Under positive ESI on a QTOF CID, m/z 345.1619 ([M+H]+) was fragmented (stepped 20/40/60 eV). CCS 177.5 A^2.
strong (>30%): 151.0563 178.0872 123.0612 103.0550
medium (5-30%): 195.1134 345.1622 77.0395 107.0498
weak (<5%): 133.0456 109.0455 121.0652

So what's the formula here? C19H21FN2O3
What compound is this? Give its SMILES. CNC(=O)COc1ccccc1CNC1CCOc2ccc(F)cc21
Putative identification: 2-(2-{[(6-fluoro-3,4-dihydro-2H-1-benzopyran-4-yl)amino]methyl}phenoxy)-N-methylacetamide
